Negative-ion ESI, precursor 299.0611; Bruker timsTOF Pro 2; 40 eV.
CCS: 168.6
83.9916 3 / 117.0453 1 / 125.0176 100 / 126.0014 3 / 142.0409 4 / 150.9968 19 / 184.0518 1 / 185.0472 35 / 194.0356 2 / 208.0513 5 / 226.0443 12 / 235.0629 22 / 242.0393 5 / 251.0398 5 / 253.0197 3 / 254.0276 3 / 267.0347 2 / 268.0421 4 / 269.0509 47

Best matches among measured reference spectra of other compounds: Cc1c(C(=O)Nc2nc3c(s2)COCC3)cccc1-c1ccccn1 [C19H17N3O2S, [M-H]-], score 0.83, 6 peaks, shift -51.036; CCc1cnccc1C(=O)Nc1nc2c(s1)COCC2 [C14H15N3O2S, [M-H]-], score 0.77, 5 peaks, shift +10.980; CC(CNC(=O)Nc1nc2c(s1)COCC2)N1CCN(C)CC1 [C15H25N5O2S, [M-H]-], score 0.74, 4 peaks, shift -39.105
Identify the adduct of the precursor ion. [M-H]-
Calc. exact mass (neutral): 300.0681
Proposed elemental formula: C14H12N4O2S
Molecular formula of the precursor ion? C14H11N4O2S-
For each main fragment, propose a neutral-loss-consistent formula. 269.0509 C13H9N4OS-; 150.9968 C6H3N2OS-; 125.0176 C5H5N2S-
Resolved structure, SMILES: O=C(Nc1nc2c(s1)COCC2)c1cccc2cn[nH]c12
